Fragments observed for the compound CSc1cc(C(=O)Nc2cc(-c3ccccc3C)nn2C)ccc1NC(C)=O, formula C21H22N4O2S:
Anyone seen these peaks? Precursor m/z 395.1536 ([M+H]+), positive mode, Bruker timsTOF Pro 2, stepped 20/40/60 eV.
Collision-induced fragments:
208.044 100 C10H10NO2S+
395.155 100 C21H23N4O2S+
166.033 28 C8H8NOS+
165.025 26
180.048 23 C9H10NOS+
138.038 13 C7H8NS+
353.144 12 C19H21N4OS+
111.027 11
133.053 8
139.022 5
167.024 4
94.066 4
189.103 3
108.045 3
105.058 2 C7H7N+
152.054 2 C8H10NS+
77.040 2 C6H5+
CCS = 204.8
